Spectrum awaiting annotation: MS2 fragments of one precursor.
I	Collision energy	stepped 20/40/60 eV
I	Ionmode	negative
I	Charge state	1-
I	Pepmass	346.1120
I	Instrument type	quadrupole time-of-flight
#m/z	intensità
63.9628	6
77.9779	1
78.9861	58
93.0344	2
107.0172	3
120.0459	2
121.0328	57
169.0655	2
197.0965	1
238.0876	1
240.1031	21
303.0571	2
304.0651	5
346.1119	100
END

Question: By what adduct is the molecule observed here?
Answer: [M-H]-
Question: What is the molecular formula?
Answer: C18H21NO4S
Question: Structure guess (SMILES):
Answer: CC(C)S(=O)(=O)CC(=O)NCc1ccc(Oc2ccccc2)cc1
